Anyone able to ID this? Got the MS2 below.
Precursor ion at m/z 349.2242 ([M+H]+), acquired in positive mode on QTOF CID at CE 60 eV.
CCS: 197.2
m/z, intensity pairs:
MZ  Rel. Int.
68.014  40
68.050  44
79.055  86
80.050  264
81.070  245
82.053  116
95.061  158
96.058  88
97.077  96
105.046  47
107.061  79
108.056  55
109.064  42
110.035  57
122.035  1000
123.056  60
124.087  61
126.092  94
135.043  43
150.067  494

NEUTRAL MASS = 348.2161
PRECURSOR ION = C18H29N4O3+
FRAGMENTS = 150.067 C7H8N3O+, 81.070 C6H9+, 80.050 C5H6N+
FORMULA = C18H28N4O3
RDBE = 7
SMILES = CCC(C)n1ncc(NC(=O)NC2CCC(C(=O)O)CC2)c1C1CC1
